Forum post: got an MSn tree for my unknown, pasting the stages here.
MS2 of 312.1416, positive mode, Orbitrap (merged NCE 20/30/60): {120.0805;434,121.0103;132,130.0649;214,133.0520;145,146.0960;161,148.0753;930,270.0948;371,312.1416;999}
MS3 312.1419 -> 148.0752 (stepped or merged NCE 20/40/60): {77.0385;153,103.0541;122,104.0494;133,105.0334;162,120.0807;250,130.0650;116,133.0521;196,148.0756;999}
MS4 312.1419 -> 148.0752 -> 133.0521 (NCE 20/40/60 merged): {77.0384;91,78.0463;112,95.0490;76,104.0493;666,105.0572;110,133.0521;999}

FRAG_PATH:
C19H22NOS+ -(C10H12S)-> C9H10NO+ -(CH3)-> C8H7NO+
What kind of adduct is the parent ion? [M+H]+
Composition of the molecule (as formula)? C19H21NOS
2D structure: CC1SC(c2ccccc2)N(c2ccc(C(C)C)cc2)C1=O
